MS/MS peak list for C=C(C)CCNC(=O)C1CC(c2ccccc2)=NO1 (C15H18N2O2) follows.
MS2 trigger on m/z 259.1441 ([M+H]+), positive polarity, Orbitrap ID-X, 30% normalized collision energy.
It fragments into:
69.070   31% | 128.049   13% | 130.065   10% | 146.060   63% | 158.060   47% | 173.071   100% | 174.055   12% | 184.112   16% | 203.081   36%
